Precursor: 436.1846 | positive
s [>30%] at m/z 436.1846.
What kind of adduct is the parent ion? [M+H]+. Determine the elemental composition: C22H24F3N3O3. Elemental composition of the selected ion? C22H25F3N3O3+. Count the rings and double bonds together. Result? 11. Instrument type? Orbitrap ID-X. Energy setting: NCE 20%.
